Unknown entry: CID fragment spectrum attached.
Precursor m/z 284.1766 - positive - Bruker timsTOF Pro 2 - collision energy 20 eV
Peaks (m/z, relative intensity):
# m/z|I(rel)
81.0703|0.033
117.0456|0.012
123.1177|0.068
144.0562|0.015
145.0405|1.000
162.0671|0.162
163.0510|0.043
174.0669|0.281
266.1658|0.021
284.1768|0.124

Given [M+H]+, one obtains M = 284.1766 - 1.0073 = 283.1693 Da.
Candidates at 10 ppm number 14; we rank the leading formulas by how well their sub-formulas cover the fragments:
C17H21N3O +3.0 ppm, 97%
C9H23ClFN7 +2.0 ppm, 88%
C15H26NO2P -2.8 ppm, 16%
C7H19F2N9O +4.5 ppm, 13%
The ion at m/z 266.1658 discriminates the candidates: C17H21N3O gives C17H20N3+, while C9H23ClFN7 offers no subformula.
Most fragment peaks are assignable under C17H21N3O, so it is kept (+3.0 ppm, RDBE 9).
Breaking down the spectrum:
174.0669 C9H8N3O+, loss of C8H14
162.0671 C8H8N3O+, loss of C9H14
145.0405 C8H5N2O+, loss of C9H17N
123.1177 C9H15+, loss of C8H7N3O
81.0703 C6H9+, loss of C11H13N3O
Taken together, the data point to CC(C)C1N(C(=O)c2cccc3[nH]cnc23)CC12CCC2 (C17H21N3O).
